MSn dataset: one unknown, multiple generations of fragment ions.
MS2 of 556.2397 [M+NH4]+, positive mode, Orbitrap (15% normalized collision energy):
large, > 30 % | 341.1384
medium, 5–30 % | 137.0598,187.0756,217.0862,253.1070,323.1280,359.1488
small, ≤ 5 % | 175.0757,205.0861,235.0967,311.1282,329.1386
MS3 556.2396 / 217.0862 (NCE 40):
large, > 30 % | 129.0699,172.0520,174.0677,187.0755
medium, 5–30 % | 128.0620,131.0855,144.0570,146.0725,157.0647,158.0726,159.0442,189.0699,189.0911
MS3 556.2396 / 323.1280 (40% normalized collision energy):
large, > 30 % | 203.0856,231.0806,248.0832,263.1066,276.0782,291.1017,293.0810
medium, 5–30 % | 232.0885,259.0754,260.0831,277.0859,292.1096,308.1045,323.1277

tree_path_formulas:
C26H38NO12+, minus C13H25NO9 gives C13H13O3+
C26H38NO12+, minus C6H19NO8 gives C20H19O4+
formula: C26H34O12
class: Lignans, neolignans and related compounds / Lignan glycosides
np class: Shikimates and Phenylpropanoids; Lignans; Arylnaphthalene and aryltetralin lignans
smiles: COc1cc2c(cc1O)C(c1ccc(OC3OC(CO)C(O)C(O)C3O)c(OC)c1)C(CO)C(O)(CO)C2
name: (+)-Cycloolivil glucoside
